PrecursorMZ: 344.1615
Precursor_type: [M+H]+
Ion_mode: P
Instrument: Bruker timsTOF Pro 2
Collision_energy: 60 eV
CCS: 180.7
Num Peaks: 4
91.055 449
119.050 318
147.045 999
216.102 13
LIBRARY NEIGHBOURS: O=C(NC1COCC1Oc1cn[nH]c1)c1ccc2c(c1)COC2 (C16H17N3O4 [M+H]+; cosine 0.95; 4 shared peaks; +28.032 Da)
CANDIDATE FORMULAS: C11H18F5N7 (-0.5 ppm), C9H23FN7O4P (+2.6 ppm), C18H21N3O4 (+3.0 ppm), C10H25N5O6S (+4.9 ppm), C13H19F2N7O2 (-7.6 ppm); 50 CHNOPSFCl formulas within 10 ppm
FORMULA: C18H21N3O4
FRAGMENTS: 147.045 C9H7O2+, 119.050 C8H7O+, 91.055 C7H7+
DIAGNOSTIC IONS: 91.055 = benzyl/tropylium
SMILES: C1OCC(NC(=O)c2ccc3c(c2)CCO3)C1Oc1cnn(CC)c1
